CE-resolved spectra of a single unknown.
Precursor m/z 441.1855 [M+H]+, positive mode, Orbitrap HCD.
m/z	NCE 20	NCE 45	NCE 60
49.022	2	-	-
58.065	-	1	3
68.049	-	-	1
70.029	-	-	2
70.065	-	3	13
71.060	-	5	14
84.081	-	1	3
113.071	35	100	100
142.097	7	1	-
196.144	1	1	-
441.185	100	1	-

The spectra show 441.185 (C24H27ClFN4O+) as the strongest signal at low energy, with 113.071 (C5H9N2O+) taking its place at high energy.
What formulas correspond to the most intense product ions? 113.071 C5H9N2O+; 71.060 C3H7N2+; 70.065 C4H8N+
Top-ranked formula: C24H26ClFN4O
What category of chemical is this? Organoheterocyclic compounds > Pyrroles > Substituted pyrroles
Structure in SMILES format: O=C1NCCN1CCN1CCC(c2cn(-c3ccc(F)cc3)c3ccc(Cl)cc23)CC1
What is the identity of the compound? Sertindole
